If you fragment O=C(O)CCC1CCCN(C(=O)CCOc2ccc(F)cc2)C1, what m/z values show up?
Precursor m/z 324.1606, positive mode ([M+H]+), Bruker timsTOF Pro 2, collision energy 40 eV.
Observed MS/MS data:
mz,intensity
212.129,183
184.134,23
167.051,40
166.087,20
158.119,76
140.108,999
138.091,164
125.041,161
123.081,76
99.081,33
97.046,41
96.082,615
95.086,115
81.071,39
Ion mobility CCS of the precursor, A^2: 176.3
